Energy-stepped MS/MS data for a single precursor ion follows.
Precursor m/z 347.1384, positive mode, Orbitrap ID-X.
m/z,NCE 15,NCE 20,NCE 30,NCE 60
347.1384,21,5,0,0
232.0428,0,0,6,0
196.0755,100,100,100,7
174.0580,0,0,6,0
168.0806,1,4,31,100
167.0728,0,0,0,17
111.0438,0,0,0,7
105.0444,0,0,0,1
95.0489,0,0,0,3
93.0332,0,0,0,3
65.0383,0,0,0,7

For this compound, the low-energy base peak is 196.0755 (C13H10NO+) and the high-energy base peak is 168.0806 (C12H10N+).
1. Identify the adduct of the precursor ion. [M+H]+
2. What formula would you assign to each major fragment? 196.0755 C13H10NO+; 168.0806 C12H10N+; 167.0728 C12H9N+
3. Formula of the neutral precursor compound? C21H18N2O3
4. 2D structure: CC(=O)Nc1cccc(OC(=O)N(c2ccccc2)c2ccccc2)c1
